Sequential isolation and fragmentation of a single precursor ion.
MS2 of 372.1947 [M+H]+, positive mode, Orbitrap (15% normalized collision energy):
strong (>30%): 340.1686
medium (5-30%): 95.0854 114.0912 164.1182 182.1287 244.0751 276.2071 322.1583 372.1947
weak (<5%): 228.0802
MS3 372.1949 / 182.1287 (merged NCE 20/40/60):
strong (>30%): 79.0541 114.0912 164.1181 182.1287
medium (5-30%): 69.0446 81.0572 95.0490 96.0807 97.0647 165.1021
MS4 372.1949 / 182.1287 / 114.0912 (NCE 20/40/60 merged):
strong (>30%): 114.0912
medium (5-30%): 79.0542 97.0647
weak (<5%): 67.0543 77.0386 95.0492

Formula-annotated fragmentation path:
C17H30N3O4S+, minus C8H14O3S gives C9H16N3O+, minus C3H4N2 gives C6H12NO+
Question: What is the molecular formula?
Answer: C17H29N3O4S
Question: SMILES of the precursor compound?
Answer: COC1(CS(=O)(=O)NC2CC(Cn3cccn3)CC2O)CCCCC1
Question: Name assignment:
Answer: rac-N-[(1R,2R)-2-hydroxy-4-[(1H-pyrazol-1-yl)methyl]cyclopentyl]-1-(1-methoxycyclohexyl)methanesulfonamide
